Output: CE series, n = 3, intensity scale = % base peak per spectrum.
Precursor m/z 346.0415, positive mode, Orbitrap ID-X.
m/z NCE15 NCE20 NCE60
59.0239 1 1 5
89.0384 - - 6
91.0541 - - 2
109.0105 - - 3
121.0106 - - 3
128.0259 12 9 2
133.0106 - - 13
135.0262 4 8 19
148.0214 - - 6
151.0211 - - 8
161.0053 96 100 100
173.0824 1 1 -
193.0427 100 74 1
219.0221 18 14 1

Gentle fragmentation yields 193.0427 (C9H9N2OS+) as the main ion, while stronger fragmentation makes 161.0053 (C9H5OS+) the main ion.
The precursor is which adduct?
[M+H]+
Main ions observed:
219.0221 C10H7N2O2S+; 193.0427 C9H9N2OS+; 161.0053 C9H5OS+; 135.0262 C8H7S+; 133.0106 C8H5S+; 128.0259 C6H7ClN+
Formula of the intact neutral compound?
C16H12ClN3O2S
Q: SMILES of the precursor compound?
O=C(NNC(=O)c1csc2ccccc12)Nc1cccc(Cl)c1
